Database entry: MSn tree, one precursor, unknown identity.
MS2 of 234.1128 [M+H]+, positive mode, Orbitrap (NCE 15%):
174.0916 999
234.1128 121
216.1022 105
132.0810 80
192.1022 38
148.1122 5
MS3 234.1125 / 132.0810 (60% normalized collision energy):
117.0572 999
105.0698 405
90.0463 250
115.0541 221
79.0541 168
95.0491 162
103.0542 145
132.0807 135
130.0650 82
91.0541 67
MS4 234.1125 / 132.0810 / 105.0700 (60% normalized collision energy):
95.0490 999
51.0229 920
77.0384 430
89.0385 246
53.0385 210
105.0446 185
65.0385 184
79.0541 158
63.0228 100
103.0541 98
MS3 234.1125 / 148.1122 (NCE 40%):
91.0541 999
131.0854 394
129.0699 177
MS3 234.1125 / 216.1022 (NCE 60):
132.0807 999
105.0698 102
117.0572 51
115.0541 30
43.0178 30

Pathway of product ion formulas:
C13H16NO3+, minus C4H6O3 gives C9H10N+, minus CHN gives C8H9+
C13H16NO3+, minus C3H2O3 gives C10H14N+
C13H16NO3+, minus H2O gives C13H14NO2+
formula: C13H15NO3
class: Organoheterocyclic compounds > Tetrahydroisoquinolines
smiles: CC(=O)N1CCc2ccccc2C1CC(=O)O
